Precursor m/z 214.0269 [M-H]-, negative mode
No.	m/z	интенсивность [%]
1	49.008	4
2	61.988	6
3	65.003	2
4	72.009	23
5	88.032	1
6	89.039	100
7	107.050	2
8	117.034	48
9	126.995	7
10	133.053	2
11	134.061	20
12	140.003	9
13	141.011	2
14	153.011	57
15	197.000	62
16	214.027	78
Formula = C9H10ClNO3
Np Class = Amino acids and Peptides / Small peptides
Name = 3-Chloro-L-tyrosine
Smiles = NC(Cc1ccc(O)c(Cl)c1)C(=O)O
Reported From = Homo sapiens
Instrument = Orbitrap ID-X, MSn scans merged into one pseudo-MS2
Collision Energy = stepped or merged NCE 20/30/40/60
